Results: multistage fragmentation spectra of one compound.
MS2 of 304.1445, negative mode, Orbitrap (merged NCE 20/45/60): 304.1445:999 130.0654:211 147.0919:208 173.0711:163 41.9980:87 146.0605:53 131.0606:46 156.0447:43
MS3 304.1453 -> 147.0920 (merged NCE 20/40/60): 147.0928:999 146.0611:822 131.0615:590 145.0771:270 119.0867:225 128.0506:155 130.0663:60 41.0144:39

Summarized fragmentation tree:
C19H18N3O- -(C10H7NO)-> C9H11N2-
Adduct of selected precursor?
[M-H]-
Formula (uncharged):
C19H19N3O
Proposed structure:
Cc1ccc(C=NNC(=O)Cc2c[nH]c3ccccc23)c(C)c1
